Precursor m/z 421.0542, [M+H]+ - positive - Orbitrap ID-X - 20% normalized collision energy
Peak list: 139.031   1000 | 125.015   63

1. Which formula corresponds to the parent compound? C20H18Cl2N2O2S
2. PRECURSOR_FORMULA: C20H19Cl2N2O2S+
3. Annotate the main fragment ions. 139.031 C8H8Cl+, 125.015 C7H6Cl+
4. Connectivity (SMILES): Cc1cc(Cl)ccc1CN(Cc1ccc(Cl)cc1)Cc1ccc([N+](=O)[O-])s1
